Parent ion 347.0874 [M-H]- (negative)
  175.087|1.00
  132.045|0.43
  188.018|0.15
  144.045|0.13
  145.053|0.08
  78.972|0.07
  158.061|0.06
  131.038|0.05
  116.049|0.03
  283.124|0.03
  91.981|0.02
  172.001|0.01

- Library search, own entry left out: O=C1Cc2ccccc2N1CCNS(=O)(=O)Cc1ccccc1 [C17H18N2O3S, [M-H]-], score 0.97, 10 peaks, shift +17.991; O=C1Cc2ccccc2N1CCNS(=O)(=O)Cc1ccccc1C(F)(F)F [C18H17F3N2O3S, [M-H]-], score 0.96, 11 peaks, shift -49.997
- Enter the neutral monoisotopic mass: 348.0944
- Molecular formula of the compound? C17H17FN2O3S
- Major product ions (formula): 188.018 C7H7FNO2S-; 175.087 C10H11N2O-; 132.045 C8H6NO-
- Detected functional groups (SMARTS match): lactam; sulfonamide; benzene ring; aryl fluoride
- Output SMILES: O=C1Cc2ccccc2N1CCNS(=O)(=O)Cc1cccc(F)c1
- MS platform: Bruker timsTOF Pro 2
- Energy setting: 40 eV
- CCS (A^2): 169.9
